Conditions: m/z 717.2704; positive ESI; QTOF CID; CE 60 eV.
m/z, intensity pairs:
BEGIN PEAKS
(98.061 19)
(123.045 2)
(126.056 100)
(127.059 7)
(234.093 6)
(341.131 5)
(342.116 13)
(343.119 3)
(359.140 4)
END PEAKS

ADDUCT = [2M+H]+
FORMULA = C19H19FN2O4
PRECURSOR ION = C38H39F2N4O8+
FRAGMENTS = 359.140 C19H20FN2O4+; 98.061 C5H8NO+
GROUPS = amide, lactam, methoxy, benzene ring, aryl fluoride
SMILES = COc1ccccc1Oc1ccc(NC(=O)C2CCNC(=O)C2)cc1F
